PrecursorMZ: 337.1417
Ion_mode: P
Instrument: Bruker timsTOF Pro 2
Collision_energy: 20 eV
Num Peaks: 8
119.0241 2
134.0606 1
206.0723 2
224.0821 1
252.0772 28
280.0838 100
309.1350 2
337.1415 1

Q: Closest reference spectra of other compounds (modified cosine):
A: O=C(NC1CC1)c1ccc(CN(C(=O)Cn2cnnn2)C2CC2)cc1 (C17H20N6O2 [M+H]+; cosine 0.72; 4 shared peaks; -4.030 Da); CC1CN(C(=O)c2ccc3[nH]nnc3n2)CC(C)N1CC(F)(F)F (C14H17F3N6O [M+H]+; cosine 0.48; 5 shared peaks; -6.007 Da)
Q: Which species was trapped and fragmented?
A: [M+H]+
Q: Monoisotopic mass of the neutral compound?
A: 336.1335
Q: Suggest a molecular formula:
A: C17H16N6O2
Q: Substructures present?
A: amide, benzene ring, pyridine
Q: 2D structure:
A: Cc1ccc(C(=O)NC2CC2)cc1NC(=O)c1cnc2[nH]nnc2c1
